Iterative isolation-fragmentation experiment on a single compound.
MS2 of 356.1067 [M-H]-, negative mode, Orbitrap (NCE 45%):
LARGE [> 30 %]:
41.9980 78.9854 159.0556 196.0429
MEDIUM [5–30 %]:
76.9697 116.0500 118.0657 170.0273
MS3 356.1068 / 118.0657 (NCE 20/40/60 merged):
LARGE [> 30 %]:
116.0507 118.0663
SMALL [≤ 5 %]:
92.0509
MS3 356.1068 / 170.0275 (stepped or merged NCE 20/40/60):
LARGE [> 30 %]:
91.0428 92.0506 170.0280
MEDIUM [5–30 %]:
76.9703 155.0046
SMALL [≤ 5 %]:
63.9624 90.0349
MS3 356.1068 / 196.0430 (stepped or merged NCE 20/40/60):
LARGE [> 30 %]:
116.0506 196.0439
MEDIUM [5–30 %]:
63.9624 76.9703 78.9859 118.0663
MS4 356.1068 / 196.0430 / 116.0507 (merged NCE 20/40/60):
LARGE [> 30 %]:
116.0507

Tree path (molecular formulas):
C18H18N3O3S-, minus C10H10N2O3S gives C8H8N-
C18H18N3O3S-, minus C11H10N2O gives C7H8NO2S-
C18H18N3O3S-, minus C9H8N2O gives C9H10NO2S-, minus CH4O2S gives C8H6N-
{"formula": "C18H19N3O3S", "smiles": "CC(NC(=O)c1cccc(CC#N)c1)c1ccccc1NS(C)(=O)=O"}
